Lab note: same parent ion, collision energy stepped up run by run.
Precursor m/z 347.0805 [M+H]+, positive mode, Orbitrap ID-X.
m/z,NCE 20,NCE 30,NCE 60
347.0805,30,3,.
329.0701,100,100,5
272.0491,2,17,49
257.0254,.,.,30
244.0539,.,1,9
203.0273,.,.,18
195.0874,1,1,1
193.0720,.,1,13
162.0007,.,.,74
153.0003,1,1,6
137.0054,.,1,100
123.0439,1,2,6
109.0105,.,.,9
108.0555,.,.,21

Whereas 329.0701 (C15H13N4O3S+) is the most intense fragment under gentle conditions, 137.0054 (C7H5OS+) prevails under harsh ones.
{"fragments": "329.0701 C15H13N4O3S+, 272.0491 C13H10N3O2S+, 193.0720 C8H9N4O2+, 137.0054 C7H5OS+", "formula": "C15H14N4O4S", "smiles": "Cn1c(=O)c2nc(Sc3ccccc3C(=O)O)n(C)c2n(C)c1=O"}
